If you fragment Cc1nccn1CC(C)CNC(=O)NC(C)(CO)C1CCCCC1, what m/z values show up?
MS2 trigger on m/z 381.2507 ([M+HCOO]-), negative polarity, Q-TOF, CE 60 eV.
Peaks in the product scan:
> [81.045, 100] C4H5N2-
> [111.080, 6] C7H11O-
> [154.123, 16] C9H16NO-
> [156.142, 8]
> [182.119, 11] C10H16NO2-
CCS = 196.4
